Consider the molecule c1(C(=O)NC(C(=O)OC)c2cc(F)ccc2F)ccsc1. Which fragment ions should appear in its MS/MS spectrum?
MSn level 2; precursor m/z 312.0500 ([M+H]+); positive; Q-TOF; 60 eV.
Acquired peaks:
82.995 31
110.990 100
112.986 5
Ion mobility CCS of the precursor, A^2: 163.2
